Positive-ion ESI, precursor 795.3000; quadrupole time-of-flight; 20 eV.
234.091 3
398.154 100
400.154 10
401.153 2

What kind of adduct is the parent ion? [2M+H]+
Q: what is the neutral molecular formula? C21H23N3O3S
Which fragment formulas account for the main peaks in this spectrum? 398.154 C21H24N3O3S+
How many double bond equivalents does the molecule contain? 12
Structure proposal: O=C(NCCN1CCCS1(=O)=O)c1cn(Cc2ccccc2)c2ccccc12
